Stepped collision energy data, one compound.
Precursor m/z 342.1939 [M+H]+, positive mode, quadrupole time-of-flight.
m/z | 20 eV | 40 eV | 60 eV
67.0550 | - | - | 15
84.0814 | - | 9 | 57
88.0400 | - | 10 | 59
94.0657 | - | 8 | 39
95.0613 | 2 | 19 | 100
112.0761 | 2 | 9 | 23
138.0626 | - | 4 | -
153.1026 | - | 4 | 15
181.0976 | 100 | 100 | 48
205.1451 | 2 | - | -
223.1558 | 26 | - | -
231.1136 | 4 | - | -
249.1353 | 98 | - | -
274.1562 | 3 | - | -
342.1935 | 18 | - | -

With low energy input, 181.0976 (C9H13N2O2+) is the prominent product ion; with high energy input, 95.0613 (C5H7N2+) is.
So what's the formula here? C18H23N5O2
Identify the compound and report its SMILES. O=C(NCCn1cccn1)C1CCCN(C(=O)Nc2ccccc2)C1
